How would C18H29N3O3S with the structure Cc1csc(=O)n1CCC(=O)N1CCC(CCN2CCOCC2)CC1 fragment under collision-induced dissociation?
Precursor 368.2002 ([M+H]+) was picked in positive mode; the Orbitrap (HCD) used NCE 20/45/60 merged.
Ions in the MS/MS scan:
# tall, over 30%
55.018 [C3H3O+] / 112.112 [C7H14N+] / 116.016 [C4H6NOS+] / 170.027 [C7H8NO2S+] / 368.200 [C18H30N3O3S+]
# medium, 5 to 30%
100.021 [C4H6NS+] / 100.076 [C5H10NO+] / 128.016 [C5H6NOS+] / 166.123 [C10H16NO+] / 253.191 [C14H25N2O2+]
